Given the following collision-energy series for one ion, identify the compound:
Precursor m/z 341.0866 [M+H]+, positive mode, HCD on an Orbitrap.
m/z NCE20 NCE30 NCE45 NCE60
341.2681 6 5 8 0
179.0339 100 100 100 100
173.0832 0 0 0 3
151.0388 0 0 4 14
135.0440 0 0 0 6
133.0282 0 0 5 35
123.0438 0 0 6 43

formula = C15H16O9
class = Phenylpropanoids and polyketides > Coumarins and derivatives
name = Cichoriin
smiles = O=c1ccc2cc(O)c(OC3OC(CO)C(O)C(O)C3O)cc2o1
main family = Asteraceae
